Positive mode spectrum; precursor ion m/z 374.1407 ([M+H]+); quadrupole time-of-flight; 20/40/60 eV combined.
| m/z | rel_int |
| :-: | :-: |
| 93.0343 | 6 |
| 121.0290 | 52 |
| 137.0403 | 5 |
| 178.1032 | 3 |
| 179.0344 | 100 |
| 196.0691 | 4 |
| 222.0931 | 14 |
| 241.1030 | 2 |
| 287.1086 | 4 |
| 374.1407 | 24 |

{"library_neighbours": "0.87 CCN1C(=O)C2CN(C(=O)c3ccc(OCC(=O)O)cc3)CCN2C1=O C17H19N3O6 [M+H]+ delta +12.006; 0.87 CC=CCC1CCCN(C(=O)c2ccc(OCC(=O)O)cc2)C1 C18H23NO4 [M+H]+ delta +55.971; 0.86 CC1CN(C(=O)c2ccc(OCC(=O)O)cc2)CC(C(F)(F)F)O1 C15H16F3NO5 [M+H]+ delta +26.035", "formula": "C20H20FNO5", "fragments": "222.0931 C12H13FNO2+, 179.0344 C9H7O4+, 137.0403 C8H6FO+, 121.0290 C7H5O2+", "smiles": "Cc1cc(C2CN(C(=O)c3ccc(OCC(=O)O)cc3)CCO2)ccc1F"}
